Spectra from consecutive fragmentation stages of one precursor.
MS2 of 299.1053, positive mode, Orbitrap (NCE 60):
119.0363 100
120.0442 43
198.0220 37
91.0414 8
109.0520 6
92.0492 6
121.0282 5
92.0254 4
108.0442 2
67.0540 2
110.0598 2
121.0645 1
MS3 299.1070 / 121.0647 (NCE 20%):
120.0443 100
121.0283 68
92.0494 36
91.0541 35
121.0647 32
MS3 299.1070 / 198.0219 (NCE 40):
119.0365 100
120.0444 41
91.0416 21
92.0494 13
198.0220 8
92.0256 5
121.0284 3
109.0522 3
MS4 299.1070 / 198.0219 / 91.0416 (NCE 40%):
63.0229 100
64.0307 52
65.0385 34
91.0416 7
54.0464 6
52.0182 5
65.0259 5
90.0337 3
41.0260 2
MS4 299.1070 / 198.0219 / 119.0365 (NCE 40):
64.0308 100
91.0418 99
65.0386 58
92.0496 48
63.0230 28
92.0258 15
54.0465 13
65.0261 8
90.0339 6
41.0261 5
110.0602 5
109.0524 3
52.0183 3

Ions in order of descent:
C13H19N2O4S+, minus C5H11NO gives C8H8NO3S+, minus C2H3O3S gives C6H5N+
C13H19N2O4S+, minus C5H11NO gives C8H8NO3S+, minus CH3O2S gives C7H5NO+
1. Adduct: [M+H]+
2. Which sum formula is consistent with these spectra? C13H18N2O4S
3. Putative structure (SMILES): CS(=O)(=O)Nc1ccc(C(=O)NCC2(O)CCC2)cc1
